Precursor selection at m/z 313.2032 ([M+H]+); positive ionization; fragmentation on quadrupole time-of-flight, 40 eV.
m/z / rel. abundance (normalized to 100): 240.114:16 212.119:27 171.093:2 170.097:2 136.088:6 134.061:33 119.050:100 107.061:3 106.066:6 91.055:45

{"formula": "C18H24N4O", "groups": "amide; aniline nitrogen; benzene ring; pyrimidine", "smiles": "CCC(C)NC(=O)c1cccc(CNc2ncc(C)c(C)n2)c1"}
